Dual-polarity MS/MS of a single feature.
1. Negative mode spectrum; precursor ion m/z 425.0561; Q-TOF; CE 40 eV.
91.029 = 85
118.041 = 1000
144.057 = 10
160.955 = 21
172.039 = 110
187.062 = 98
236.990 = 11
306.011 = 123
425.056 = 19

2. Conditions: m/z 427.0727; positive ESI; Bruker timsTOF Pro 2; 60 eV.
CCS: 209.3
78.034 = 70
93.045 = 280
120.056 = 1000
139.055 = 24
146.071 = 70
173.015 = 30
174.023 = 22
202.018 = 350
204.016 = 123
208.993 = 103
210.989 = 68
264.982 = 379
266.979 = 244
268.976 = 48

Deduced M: 426.0634 from 425.0561 as [M-H]-, 426.0654 from 427.0727 as [M+H]+.
Question: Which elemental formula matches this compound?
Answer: C21H16Cl2N4O2
Question: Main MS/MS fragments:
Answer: from the [M-H]- precursor, 187.062 C9H7N4O-, 118.041 C6H4N3-
Question: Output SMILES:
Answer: CC(NC(=O)c1ccc(Oc2cccc(Cl)c2Cl)cc1)c1nnc2ccccn12
